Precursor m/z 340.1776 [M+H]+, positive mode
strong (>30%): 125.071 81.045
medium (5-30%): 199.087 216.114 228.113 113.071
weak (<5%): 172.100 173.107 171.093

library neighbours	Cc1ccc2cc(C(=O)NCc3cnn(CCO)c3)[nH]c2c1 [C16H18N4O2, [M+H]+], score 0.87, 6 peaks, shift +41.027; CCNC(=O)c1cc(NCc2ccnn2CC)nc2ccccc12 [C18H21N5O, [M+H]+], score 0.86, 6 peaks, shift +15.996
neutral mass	339.1695
candidate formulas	C18H21N5O2 (+2.4 ppm), C15H25ClF3N3 (+4.2 ppm), C13H19F2N9 (-8.3 ppm); 33 CHNOPSFCl formulas within 10 ppm
formula	C18H21N5O2
precursor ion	C18H22N5O2+
fragments	199.087 C12H11N2O+, 125.071 C6H9N2O+, 81.045 C4H5N2+
smiles	Cc1cc(C)n(-c2ccc(C(=O)NCc3cnn(CCO)c3)cc2)n1
instrument	Bruker timsTOF Pro 2
collision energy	40 eV
ccs	175.0
